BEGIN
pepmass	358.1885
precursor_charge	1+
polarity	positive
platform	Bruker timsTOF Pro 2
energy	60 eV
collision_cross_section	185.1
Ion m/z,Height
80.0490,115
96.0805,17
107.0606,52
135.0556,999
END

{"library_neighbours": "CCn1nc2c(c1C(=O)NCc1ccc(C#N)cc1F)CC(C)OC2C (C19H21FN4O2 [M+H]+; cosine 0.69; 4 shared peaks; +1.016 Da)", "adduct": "[M+H]+", "neutral_mass": "357.1801", "candidate_formulas": "C16H28N3O4P (-1.5 ppm), C10H25ClFN9O2 (+2.4 ppm), C18H23N5O3 (+3.2 ppm), C13H29F2N5S2 (-5.7 ppm), C13H23F4N5O2 (+6.8 ppm); 44 CHNOPSFCl formulas within 10 ppm", "formula": "C18H23N5O3", "smiles": "O=C(c1cnn2c1CCC2)N1CCCC(O)(Cc2nc(C3CC3)no2)C1"}
